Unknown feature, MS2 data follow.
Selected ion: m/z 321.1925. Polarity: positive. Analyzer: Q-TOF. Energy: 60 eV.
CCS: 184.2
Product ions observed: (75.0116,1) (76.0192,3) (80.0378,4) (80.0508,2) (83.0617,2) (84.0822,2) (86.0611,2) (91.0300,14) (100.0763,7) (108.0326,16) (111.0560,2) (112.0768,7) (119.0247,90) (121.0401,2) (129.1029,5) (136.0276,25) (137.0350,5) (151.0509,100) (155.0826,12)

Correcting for [M+H]+, the parent compound comes out at 321.1925 - 1.0073 = 320.1852 Da.
Candidate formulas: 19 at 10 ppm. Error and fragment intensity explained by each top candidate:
C16H24N4O3 +1.2 ppm, 98%
C11H25ClN8O +3.9 ppm, 58%
C10H25N8O2P +4.4 ppm, 28%
C9H21FN10O2 +6.0 ppm, 28%
C12H20N10O +9.6 ppm, 50%
Assigned: C16H24N4O3; ppm error +1.2; rings + double bonds 7.
Fragment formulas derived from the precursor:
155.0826 C7H11N2O2+, loss of C9H14N2O
151.0509 C7H7N2O2+, loss of C9H18N2O
137.0350 C6H5N2O2+, loss of C10H20N2O
136.0276 C6H4N2O2+, loss of C10H21N2O
119.0247 C6H3N2O+, loss of C10H22N2O2
112.0768 C6H10NO+, loss of C10H15N3O2
108.0326 C5H4N2O+, loss of C11H21N2O2
100.0763 C5H10NO+, loss of C11H15N3O2; methylene-morpholinium
91.0300 C5H3N2+, loss of C11H22N2O3
Matched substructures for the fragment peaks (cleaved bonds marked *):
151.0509 *C(=O)Nc1ccnc(OC)c1
137.0350 *Oc1cc(NC(*)=O)ccn1
136.0276 *Oc1cc(NC(*)=O)ccn1
119.0247 *C(=O)Nc1ccnc(*)c1
The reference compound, COc1cc(NC(=O)N2CC(N3CCOCC3)CC2C)ccn1, has the formula C16H24N4O3.
